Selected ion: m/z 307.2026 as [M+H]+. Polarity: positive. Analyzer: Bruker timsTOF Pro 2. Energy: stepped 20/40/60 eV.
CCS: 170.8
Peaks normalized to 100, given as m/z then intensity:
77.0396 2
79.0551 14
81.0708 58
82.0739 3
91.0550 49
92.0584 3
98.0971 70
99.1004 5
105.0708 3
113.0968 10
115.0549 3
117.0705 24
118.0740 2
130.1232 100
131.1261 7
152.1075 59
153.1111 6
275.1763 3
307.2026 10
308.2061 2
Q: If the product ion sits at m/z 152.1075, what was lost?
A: C8H13NO2
Q: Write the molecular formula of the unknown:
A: C17H26N2O3
Q: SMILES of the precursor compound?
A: COC1CCCCC1NC(=O)NC(CO)Cc1ccccc1
